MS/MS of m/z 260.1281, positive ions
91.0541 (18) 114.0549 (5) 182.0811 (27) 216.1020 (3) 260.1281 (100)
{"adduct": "[M+H]+", "candidate_formulas": "C15H17NO3 (-0.1 ppm), C6H19FN5O3P (-0.5 ppm), C13H19F2NS (+0.8 ppm), C10H18ClN5O (+3.2 ppm); 10 CHNOPSFCl formulas within 5 ppm", "formula": "C15H17NO3", "diagnostic_ions": "91.0541 = benzyl/tropylium", "smiles": "O=C1N(Cc2ccccc2)CC2(OCCO2)C12CC2", "instrument": "Orbitrap ID-X", "collision_energy": "NCE 20"}
